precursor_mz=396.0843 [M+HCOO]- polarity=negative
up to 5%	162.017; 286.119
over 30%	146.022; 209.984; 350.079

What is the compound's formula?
C13H16F3N3O3S
Annotate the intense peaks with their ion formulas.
350.079 C13H15F3N3O3S-; 209.984 C6H3F3NO2S-; 146.022 C6H3F3N-
What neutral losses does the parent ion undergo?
CH2O2 (formic acid from the adduct) to 350.079
What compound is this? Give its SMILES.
CC(C)C1C(=O)NCCN1S(=O)(=O)c1ccc(C(F)(F)F)nc1
Which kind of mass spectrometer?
Bruker timsTOF Pro 2
Energy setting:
stepped 20/40/60 eV
Collision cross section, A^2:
177.0
